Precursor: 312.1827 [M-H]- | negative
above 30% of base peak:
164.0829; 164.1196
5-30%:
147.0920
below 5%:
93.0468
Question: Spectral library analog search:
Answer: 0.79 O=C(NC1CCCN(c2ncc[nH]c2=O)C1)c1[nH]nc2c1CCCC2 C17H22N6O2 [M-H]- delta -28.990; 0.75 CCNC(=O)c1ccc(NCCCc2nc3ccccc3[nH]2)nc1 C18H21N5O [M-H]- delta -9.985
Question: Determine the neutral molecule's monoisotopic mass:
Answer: 313.1903
Question: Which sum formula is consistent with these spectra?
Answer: C17H23N5O
Question: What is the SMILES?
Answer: c1n[nH]c2c1CC(C(=O)N1CCC(Cc3ncc[nH]3)CC1)CC2
Question: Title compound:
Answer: 5-{4-[(1H-imidazol-2-yl)methyl]piperidine-1-carbonyl}-4,5,6,7-tetrahydro-1H-indazole
Question: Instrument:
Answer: Bruker timsTOF Pro 2
Question: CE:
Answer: 40 eV
Question: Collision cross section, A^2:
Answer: 180.2
